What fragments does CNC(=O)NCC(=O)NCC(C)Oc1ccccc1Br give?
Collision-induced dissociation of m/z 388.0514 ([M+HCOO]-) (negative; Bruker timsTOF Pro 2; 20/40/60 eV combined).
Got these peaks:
- large (over 30%): 170.9451
- medium (5 to 30%): 78.9190, 342.0453
